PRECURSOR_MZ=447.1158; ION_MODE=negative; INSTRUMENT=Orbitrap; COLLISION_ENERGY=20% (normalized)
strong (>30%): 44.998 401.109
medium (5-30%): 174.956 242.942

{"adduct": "[M+HCOO]-", "neutral_mass": "402.1169", "candidate_formulas": "C18H18N4O7 (+0.1 ppm), C21H23ClN2O2S (+1.8 ppm), C17H22O11 (+3.4 ppm), C21H17F3N2O3 (-3.8 ppm); 87 CHNOPSFCl formulas within 5 ppm", "formula": "C21H23ClN2O2S", "smiles": "CSc1ccc(CNC(=O)C2CCCN(C(=O)c3ccccc3Cl)C2)cc1", "name": "1-(2-CHLOROBENZOYL)-N-{[4-(METHYLSULFANYL)PHENYL]METHYL}PIPERIDINE-3-CARBOXAMIDE"}
